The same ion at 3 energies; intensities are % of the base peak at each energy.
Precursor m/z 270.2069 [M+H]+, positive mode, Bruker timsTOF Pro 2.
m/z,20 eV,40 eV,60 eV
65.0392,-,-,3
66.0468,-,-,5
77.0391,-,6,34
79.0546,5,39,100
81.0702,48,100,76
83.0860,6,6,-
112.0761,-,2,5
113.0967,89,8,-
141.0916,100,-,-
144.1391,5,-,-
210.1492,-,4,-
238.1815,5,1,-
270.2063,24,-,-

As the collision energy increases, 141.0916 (C8H13O2+) gives way to 79.0546 (C6H7+) as the dominant ion.
{"fragments": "141.0916 C8H13O2+, 113.0967 C7H13O+, 81.0702 C6H9+, 79.0546 C6H7+, 77.0391 C6H5+", "formula": "C15H27NO3", "smiles": "COCCC1(C(=O)N(C)CC2CCCCO2)CCC1", "name": "1-(2-methoxyethyl)-N-methyl-N-[(oxan-2-yl)methyl]cyclobutane-1-carboxamide"}
